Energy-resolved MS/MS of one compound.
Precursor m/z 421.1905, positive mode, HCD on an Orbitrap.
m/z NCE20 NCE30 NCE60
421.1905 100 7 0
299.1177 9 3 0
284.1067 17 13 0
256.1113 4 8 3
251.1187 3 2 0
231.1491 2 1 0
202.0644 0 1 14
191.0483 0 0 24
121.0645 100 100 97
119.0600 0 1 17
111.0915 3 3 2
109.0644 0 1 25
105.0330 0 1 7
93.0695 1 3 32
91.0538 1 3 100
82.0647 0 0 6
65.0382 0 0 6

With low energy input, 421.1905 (C20H29N4O4S+) is the prominent product ion; with high energy input, 91.0538 (C7H7+) is.
- which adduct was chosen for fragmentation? [M+H]+
- What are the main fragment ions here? 202.0644 C7H12N3O2S+; 191.0483 C6H11N2O3S+; 121.0645 C8H9O+; 119.0600 C7H7N2+; 109.0644 C7H9O+; 93.0695 C7H9+; 91.0538 C7H7+
- Proposed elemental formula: C20H28N4O4S
- What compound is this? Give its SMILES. COc1ccccc1CNC(=O)C1CCN(S(=O)(=O)c2cn(C(C)C)cn2)CC1
- Best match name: N-[(2-METHOXYPHENYL)METHYL]-1-{[1-(PROPAN-2-YL)-1H-IMIDAZOL-4-YL]SULFONYL}PIPERIDINE-4-CARBOXAMIDE
